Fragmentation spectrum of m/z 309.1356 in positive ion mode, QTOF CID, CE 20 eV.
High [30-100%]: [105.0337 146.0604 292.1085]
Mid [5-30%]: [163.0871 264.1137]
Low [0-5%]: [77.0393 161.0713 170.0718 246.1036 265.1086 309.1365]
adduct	[M+H]+
neutral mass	308.1273
formula	C17H16N4O2
precursor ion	C17H17N4O2+
fragments	292.1085 C17H14N3O2+, 146.0604 C9H8NO+, 105.0337 C7H5O+
neutral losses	H3N (ammonia) to 292.1085
diagnostic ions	105.0337 = benzoyl; 77.0393 = phenyl
groups	amide, aniline nitrogen, benzene ring
name	3-methyl-2-{[(5-phenyl-1,2,4-oxadiazol-3-yl)methyl]amino}benzamide
smiles	Cc1cccc(C(N)=O)c1NCc1noc(-c2ccccc2)n1
